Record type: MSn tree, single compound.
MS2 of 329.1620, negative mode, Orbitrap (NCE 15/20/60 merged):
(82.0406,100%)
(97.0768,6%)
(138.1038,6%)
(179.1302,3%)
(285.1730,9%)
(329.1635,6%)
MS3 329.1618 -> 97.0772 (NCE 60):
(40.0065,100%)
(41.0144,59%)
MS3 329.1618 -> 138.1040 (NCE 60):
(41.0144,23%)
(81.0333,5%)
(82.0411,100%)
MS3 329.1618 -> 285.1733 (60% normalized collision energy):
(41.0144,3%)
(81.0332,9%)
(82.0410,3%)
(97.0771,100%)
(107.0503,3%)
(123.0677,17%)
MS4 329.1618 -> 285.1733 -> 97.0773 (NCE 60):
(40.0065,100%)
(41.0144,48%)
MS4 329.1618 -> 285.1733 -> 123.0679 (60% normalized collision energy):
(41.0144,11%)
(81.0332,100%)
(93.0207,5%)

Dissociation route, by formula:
C17H21N4O3- -(C10H9NO3)-> C7H12N3-
C17H21N4O3- -(CO2)-> C16H21N4O- -(C11H14O)-> C5H7N4-
ADDUCT	[M-H]-
FORMULA	C17H22N4O3
NAME	4-{[1-(2-methylpropyl)-1H-1,2,4-triazol-5-yl]methyl}-2,3,4,5-tetrahydro-1,4-benzoxazepine-5-carboxylic acid
SMILES	CC(C)Cn1ncnc1CN1CCOc2ccccc2C1C(=O)O
